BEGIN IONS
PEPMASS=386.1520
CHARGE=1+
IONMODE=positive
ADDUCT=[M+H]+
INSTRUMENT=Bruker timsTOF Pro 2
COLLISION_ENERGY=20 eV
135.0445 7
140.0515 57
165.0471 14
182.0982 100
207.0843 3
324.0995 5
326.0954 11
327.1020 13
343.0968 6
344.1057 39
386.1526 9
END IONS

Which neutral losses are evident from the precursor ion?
C3H6 (propene) to 344.1057
Deduce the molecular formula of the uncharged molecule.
C20H20FN3O4
How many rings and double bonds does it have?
12
2D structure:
C1(c2nc(CNc3cc(F)ccc3OC(C)C)no2)COc2ccccc2O1
What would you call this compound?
N-{[5-(2,3-dihydro-1,4-benzodioxin-2-yl)-1,2,4-oxadiazol-3-yl]methyl}-5-fluoro-2-(propan-2-yloxy)aniline
